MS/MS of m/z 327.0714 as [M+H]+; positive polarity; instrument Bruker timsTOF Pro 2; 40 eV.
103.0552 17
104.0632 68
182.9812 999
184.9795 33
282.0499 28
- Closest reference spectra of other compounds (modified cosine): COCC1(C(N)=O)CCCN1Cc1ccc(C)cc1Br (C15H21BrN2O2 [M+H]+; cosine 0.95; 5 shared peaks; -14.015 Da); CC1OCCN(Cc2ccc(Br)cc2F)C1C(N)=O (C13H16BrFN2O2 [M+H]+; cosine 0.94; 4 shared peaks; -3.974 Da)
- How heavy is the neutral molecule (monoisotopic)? 326.0630
- What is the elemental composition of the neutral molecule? C14H19BrN2O2
- SMILES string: COC1CC(C(N)=O)N(Cc2ccc(C)cc2Br)C1
